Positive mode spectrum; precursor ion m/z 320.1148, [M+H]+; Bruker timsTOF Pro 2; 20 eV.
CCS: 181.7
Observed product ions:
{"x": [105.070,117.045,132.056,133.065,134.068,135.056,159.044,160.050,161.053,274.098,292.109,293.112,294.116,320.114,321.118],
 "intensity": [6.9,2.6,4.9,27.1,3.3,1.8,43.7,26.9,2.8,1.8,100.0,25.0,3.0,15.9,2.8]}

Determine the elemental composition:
C17H13N5O2
Annotation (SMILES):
Cc1cccc2cc(C(=O)Nc3cccc(-c4nnn[nH]4)c3)oc12
What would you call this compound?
7-methyl-N-[3-(1H-1,2,3,4-tetrazol-5-yl)phenyl]-1-benzofuran-2-carboxamide
